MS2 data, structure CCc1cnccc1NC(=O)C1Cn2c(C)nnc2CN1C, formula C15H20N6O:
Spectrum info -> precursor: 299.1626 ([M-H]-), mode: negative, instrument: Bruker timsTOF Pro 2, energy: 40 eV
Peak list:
abundant [>30%]:
95.050	121.077 [C7H9N2-]	137.083 [C6H9N4-]	151.099 [C7H11N4-]
less abundant [5-30%]:
123.068 [C5H7N4-]	96.057 [C4H6N3-]	107.037 [C4H3N4-]	125.083 [C5H9N4-]
CCS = 173.5
